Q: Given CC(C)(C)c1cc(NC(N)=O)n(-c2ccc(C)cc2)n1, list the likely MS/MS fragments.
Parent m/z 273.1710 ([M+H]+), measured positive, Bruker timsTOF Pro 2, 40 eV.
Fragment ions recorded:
│ m/z │ Rel. Int. │ Ion │
│ 120.0815 │ 25 │  │
│ 130.0659 │ 21 │  │
│ 132.0689 │ 30 │  │
│ 133.0765 │ 33 │  │
│ 147.0925 │ 35 │  │
│ 157.0768 │ 19 │ C10H9N2+ │
│ 173.0709 │ 9 │  │
│ 174.1039 │ 78 │ C10H12N3+ │
│ 200.0828 │ 100 │ C11H10N3O+ │
│ 214.1349 │ 28 │ C13H16N3+ │
│ 215.1424 │ 16 │  │
│ 226.0987 │ 21 │ C13H12N3O+ │
│ 230.1663 │ 26 │ C14H20N3+ │
│ 240.1141 │ 31 │ C14H14N3O+ │
│ 241.1214 │ 30 │ C14H15N3O+ │
│ 256.1454 │ 82 │ C15H18N3O+ │
Collision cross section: 171.6
